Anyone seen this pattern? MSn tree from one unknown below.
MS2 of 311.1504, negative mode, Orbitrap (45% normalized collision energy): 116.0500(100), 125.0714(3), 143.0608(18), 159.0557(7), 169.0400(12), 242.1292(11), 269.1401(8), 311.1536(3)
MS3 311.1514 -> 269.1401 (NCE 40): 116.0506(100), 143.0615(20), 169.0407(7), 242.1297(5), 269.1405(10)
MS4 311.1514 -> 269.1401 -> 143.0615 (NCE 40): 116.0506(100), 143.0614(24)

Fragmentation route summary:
C17H19N4O2- -(C2H2O)-> C15H17N4O- -(C6H10N2O)-> C9H7N2-
Question: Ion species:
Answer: [M-H]-
Question: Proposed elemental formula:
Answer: C17H20N4O2
Question: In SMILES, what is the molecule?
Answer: CC(=O)N1CCC(NC(=O)c2ccccc2-c2cn[nH]c2)CC1
